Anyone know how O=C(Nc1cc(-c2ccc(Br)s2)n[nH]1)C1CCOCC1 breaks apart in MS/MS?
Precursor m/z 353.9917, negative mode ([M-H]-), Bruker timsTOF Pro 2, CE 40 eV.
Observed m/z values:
strong (>30%): 241.9395 162.0132 78.9183 274.0607
medium (5-30%): 353.9915
